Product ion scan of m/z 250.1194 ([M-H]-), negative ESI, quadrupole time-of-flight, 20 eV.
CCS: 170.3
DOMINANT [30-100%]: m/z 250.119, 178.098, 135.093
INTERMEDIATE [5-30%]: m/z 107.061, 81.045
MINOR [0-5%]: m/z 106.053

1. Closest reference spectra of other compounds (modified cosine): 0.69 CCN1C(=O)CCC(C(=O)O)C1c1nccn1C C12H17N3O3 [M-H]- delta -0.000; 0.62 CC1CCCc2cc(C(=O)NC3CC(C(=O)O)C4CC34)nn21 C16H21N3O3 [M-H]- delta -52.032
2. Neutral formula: C12H17N3O3
3. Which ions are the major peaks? 178.098 C9H12N3O-; 135.093 C8H11N2-; 107.061 C6H7N2-; 81.045 C4H5N2-
4. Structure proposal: CCN1C(=O)CC(C(=O)O)C1c1nccn1CC
